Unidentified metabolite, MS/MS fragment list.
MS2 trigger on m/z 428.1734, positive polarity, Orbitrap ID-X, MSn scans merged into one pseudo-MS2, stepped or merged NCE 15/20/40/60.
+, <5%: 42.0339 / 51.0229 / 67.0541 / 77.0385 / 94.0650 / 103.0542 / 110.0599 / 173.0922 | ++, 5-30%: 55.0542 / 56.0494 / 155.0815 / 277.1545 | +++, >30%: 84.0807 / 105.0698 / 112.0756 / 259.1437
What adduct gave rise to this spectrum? [M+H]+. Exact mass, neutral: 427.1663. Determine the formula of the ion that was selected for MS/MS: C23H27ClN3O3+. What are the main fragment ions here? 259.1437 C15H19N2O2+; 112.0756 C6H10NO+; 105.0698 C8H9+; 84.0807 C5H10N+; 55.0542 C4H7+. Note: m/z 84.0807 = C5H10N+. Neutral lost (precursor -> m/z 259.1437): C8H8ClNO. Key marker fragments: 84.0807 = tetrahydropyridinium (piperidine type); 77.0385 = phenyl. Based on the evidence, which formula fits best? C23H26ClN3O3. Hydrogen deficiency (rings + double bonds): 12. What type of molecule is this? Benzoxazines. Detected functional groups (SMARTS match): amide, urea, benzene ring, piperidine, aryl chloride. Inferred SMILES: c1ccc(C(C)NC(=O)C2CCN(C(=O)N3CCOc4ccc(Cl)cc43)CC2)cc1. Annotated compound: 1-(6-CHLORO-3,4-DIHYDRO-2H-1,4-BENZOXAZINE-4-CARBONYL)-N-(1-PHENYLETHYL)PIPERIDINE-4-CARBOXAMIDE.
